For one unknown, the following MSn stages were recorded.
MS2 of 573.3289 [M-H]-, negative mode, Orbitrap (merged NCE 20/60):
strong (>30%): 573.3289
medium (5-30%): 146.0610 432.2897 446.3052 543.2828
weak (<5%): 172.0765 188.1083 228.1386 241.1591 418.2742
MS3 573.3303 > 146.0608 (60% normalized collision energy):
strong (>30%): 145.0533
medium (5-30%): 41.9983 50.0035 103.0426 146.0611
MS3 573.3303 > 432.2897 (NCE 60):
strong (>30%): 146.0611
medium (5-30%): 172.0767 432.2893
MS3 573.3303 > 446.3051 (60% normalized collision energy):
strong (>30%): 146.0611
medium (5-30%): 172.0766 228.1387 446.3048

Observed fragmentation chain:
C33H44F3N2O3- -(C24H36F3NO2)-> C9H8NO-
C33H44F3N2O3- -(C4H6F3NO)-> C29H38NO2-
C33H44F3N2O3- -(C5H5NO3)-> C28H39F3N-
1. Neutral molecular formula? C33H45F3N2O3
2. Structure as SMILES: CC1(C)CCC2(C(=O)NCC(F)(F)F)CCC3(C)C(C(=O)CC4C5(C)C=C(C#N)C(=O)C(C)(C)C5CCC43C)C2C1
3. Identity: CDDO-dhTFEA
